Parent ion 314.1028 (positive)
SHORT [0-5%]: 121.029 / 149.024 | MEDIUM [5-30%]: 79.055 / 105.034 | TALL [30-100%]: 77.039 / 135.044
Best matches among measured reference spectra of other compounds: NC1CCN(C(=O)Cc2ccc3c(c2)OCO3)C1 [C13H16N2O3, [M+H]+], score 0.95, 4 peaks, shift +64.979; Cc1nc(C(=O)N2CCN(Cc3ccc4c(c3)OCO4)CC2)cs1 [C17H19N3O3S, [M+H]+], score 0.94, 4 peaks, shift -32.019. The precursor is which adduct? [M+H]+. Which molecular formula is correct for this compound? C17H15NO5. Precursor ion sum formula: C17H16NO5+. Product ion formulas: 135.044 C8H7O2+; 121.029 C7H5O2+; 105.034 C7H5O+; 79.055 C6H7+; 77.039 C6H5+. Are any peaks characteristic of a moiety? 135.044 = methylenedioxybenzyl or methoxybenzoyl; 105.034 = benzoyl; 77.039 = phenyl. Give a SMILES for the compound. c1c(C(=O)O)cccc1C(=O)N(C)Cc1ccc2c(c1)OCO2. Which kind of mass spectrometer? Bruker timsTOF Pro 2. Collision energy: 60 eV. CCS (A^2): 174.5.
